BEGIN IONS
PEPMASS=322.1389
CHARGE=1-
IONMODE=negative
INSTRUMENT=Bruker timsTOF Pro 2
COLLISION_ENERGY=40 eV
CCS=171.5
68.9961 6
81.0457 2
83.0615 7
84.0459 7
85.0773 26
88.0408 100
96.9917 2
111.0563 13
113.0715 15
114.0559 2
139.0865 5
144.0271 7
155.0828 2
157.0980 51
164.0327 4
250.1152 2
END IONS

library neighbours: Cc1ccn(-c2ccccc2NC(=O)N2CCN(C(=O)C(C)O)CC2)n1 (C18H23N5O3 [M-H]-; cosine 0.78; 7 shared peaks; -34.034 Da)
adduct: [M-H]-
neutral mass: 323.1457
formula: C13H20F3N3O3
smiles: CC(O)C(=O)N1CCN(C(=O)NC(C2CC2)C(F)(F)F)CC1
name: N-(1-cyclopropyl-2,2,2-trifluoroethyl)-4-(2-hydroxypropanoyl)piperazine-1-carboxamide
